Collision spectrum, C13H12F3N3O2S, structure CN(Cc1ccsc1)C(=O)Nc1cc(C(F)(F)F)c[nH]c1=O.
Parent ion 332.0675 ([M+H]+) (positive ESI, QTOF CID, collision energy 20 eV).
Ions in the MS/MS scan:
ProductMz: 97.0112, 128.0532, 154.0326, 205.0226, 275.0465
norm. int.: 1.00, 0.12, 0.04, 0.21, 0.02
